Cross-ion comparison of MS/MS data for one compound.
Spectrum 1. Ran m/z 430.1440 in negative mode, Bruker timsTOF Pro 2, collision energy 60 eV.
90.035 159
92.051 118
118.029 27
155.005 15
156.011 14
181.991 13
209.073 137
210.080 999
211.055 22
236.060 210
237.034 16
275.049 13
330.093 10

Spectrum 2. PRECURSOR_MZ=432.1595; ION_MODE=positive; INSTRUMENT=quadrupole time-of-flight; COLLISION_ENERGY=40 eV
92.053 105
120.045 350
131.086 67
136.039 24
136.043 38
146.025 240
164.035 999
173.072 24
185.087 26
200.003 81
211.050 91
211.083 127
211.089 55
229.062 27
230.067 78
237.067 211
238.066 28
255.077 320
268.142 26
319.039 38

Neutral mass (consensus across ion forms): 431.1513 from 430.1440 as [M-H]-, 431.1522 from 432.1595 as [M+H]+
formula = C21H25N3O5S
fragments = from the [M+H]+ precursor, 255.077 C14H11N2O3+, 237.067 C14H9N2O2+, 164.035 C8H6NO3+, 146.025 C8H4NO2+, 120.045 C7H6NO+
smiles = CC(C)(C)OC(=O)Nc1ccc(C(=O)Nc2cccc(S(=O)(=O)NC3CC3)c2)cc1
name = tert-butyl N-(4-{[3-(cyclopropylsulfamoyl)phenyl]carbamoyl}phenyl)carbamate
